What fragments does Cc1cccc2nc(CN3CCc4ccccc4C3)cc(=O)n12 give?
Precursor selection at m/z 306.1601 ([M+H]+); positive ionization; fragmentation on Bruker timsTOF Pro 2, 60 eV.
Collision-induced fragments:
high:
145.0767 [C9H9N2+], 92.0496, 173.0718 [C10H9N2O+], 119.0607 [C7H7N2+]
mid:
115.0547 [C9H7+], 117.0451 [C7H5N2+], 91.0543 [C7H7+], 147.0915 [C9H11N2+]
Collision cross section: 174.2
